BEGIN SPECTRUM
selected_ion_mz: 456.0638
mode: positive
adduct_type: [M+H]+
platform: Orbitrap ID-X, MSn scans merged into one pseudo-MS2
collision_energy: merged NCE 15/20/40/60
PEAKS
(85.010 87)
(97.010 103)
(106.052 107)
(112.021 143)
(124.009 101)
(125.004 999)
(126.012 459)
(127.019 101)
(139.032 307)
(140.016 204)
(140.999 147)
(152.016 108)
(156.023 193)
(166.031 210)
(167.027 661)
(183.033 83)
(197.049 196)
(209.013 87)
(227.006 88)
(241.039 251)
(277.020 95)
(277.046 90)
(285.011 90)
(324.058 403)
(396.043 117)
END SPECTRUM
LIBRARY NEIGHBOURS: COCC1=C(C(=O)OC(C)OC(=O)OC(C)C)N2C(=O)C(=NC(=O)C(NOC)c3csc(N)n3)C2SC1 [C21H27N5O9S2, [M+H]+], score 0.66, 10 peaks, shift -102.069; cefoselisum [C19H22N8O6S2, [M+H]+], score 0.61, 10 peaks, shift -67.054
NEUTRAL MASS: 455.0569
CANDIDATE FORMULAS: C16H17N5O7S2 (-0.9 ppm), C21H23Cl2NO2S2 (+3.9 ppm), C19H16ClF6NOS (+4.4 ppm); 178 CHNOPSFCl formulas within 5 ppm
FORMULA: C16H17N5O7S2
PRECURSOR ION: C16H18N5O7S2+
NP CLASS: Amino acids and Peptides / β-lactams / Cephalosporins
NAME: cefotaxime
SMILES: CON=C(C(=O)NC1C(=O)N2C(C(=O)O)=C(COC(C)=O)CSC12)c1csc(N)n1
REPORTED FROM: Melodinus khasianus, Melodinus cochinchinensis
